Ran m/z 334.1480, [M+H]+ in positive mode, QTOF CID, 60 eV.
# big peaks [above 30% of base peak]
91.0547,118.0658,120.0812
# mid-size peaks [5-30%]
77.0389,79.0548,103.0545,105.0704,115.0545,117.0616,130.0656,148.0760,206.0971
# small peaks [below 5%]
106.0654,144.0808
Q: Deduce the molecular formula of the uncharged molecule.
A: C18H23NO3S
Q: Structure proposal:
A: COC(CNc1ccccc1CS(C)(=O)=O)Cc1ccccc1
